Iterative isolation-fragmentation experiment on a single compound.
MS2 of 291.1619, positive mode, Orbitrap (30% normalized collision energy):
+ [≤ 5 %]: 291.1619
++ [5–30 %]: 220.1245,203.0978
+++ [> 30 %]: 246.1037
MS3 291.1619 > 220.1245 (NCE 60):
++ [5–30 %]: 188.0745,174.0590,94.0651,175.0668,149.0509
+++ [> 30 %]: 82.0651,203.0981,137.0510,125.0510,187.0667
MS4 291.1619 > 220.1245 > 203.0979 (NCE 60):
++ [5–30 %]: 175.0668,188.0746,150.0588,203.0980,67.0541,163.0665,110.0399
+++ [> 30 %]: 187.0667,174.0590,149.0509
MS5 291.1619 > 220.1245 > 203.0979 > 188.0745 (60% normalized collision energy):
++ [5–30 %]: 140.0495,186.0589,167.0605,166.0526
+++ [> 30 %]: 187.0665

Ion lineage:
C15H20FN4O+ -(C3H5NO)-> C12H15FN3+ -(H3N)-> C12H12FN2+ -(CH3)-> C11H9FN2+
1. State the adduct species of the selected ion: [M+H]+
2. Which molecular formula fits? C15H19FN4O
3. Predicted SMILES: [nH]1c(C2CCN(C(=O)NCC)CC2)nc2c(F)cccc12
